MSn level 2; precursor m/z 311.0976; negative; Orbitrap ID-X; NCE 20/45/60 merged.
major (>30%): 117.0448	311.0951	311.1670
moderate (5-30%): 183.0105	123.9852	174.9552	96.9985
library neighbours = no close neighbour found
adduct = [M-H]-
formula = C16H16N4OS
fragments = 96.9985 C4H3NS-
smiles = c1nc2ccccn2c1CN(C(=O)Nc1cccs1)C1CC1
